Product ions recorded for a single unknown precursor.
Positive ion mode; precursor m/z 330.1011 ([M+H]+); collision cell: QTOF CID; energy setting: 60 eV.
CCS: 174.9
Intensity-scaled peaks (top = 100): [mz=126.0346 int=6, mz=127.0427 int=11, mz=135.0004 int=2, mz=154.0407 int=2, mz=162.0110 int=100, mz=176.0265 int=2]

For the [M+H]+ case the neutral comes to 330.1011 - 1.0073 = 329.0938 Da.
formula_candidates=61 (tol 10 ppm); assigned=C17H16ClN3O2; error=+2.2 ppm; rdbe=11
Key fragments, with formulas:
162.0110 C9H5ClN+, loss of C8H12N2O2
127.0427 C9H5N+, loss of C8H12ClN2O2
126.0346 C9H4N+, loss of C8H13ClN2O2
Which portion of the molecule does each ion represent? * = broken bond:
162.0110 *c1ccc2ccc(Cl)cc2n1
127.0427 *c1ccc2ccc(*)nc2c1
126.0346 *c1ccc2ccc(*)nc2c1
Result: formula C17H16ClN3O2, SMILES O=C(NC1CN(C(=O)c2ccc3ccc(Cl)cc3n2)C1)C1CC1
